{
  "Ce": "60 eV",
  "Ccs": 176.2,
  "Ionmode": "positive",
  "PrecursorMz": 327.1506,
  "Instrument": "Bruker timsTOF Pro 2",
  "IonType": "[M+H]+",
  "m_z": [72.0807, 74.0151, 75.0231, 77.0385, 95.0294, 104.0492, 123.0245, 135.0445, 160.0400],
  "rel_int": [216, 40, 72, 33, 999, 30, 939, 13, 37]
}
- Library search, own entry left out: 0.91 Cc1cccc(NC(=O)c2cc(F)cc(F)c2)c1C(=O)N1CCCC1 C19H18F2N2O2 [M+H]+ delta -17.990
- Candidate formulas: C13H27ClN2O3S (+0.7 ppm), C19H19FN2O2 (+0.8 ppm), C11H18N8O4 (-5.5 ppm); 41 CHNOPSFCl formulas within 10 ppm
- What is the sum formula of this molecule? C19H19FN2O2
- Assign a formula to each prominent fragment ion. 123.0245 C7H4FO+, 95.0294 C6H4F+, 75.0231 C6H3+, 74.0151 C6H2+, 72.0807 C4H10N+
- Diagnostic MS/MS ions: 77.0385 = phenyl
- Detected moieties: amide; benzene ring; pyrrolidine; aryl fluoride
- Tentative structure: Cc1cccc(NC(=O)c2cccc(F)c2)c1C(=O)N1CCCC1
